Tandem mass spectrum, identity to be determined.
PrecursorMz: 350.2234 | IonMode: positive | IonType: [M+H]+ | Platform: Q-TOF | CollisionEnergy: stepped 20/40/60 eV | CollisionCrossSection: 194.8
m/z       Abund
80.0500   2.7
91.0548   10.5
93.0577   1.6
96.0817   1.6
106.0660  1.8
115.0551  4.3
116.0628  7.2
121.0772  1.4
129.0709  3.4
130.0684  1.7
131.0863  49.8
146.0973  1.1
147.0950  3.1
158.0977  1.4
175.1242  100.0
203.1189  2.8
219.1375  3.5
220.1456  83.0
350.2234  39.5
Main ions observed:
220.1456 C12H18N3O+, 219.1375 C12H17N3O+, 175.1242 C11H15N2+, 131.0863 C10H11+, 129.0709 C10H9+, 116.0628 C9H8+, 115.0551 C9H7+, 91.0548 C7H7+
Interpret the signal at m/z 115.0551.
C9H7+
Which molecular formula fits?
C22H27N3O
Count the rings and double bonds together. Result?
11
What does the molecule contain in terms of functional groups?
urea, benzene ring, pyridine
Common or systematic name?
N-(4-methyl-2,3-dihydro-1H-inden-1-yl)-2-(pyridin-4-yl)azepane-1-carboxamide
Compound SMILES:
Cc1cccc2c1CCC2NC(=O)N1CCCCCC1c1ccncc1
